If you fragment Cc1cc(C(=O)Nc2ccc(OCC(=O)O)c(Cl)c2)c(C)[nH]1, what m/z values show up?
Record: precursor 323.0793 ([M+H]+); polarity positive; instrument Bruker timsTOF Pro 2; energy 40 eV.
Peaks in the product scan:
122.061  999
96.082  332
142.006  72
81.058  66
80.050  64
94.066  41
